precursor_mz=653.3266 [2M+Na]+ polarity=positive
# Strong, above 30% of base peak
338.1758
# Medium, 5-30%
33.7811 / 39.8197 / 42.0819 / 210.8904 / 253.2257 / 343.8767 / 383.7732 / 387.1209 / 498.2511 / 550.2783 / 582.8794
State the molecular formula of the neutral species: C16H21N5O2
Which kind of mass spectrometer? Bruker timsTOF Pro 2
CE: 60 eV
Collision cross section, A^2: 276.1
